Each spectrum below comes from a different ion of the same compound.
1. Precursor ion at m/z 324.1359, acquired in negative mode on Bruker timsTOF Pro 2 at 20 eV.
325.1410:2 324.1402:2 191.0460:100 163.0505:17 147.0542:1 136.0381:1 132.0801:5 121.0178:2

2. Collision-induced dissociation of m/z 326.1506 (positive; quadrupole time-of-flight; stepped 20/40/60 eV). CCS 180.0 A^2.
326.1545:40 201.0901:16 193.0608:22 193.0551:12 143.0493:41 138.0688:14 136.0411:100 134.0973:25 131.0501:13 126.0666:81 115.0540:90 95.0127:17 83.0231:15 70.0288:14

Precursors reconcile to 325.1432 from 324.1359 as [M-H]-; 325.1433 from 326.1506 as [M+H]+.
FORMULA	C18H19N3O3
FRAGMENTS	from the [M+H]+ precursor, 193.0608 C9H9N2O3+, 143.0493 C10H7O+, 136.0411 C7H6NO2+, 134.0973 C9H12N+, 115.0540 C9H7+
NAME	1-methyl-6-oxo-N-[2-oxo-2-(1,2,3,4-tetrahydroquinolin-1-yl)ethyl]-1,6-dihydropyridine-3-carboxamide
SMILES	Cn1cc(C(=O)NCC(=O)N2CCCc3ccccc32)ccc1=O
